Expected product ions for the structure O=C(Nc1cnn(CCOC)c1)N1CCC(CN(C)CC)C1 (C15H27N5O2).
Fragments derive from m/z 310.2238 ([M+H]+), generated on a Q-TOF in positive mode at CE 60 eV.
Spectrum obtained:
large [above 30% of base peak]: 72.081
medium [5-30%]: 81.045,84.081,109.040,136.051
small [below 5%]: 82.065,93.046,108.057,110.036,140.081
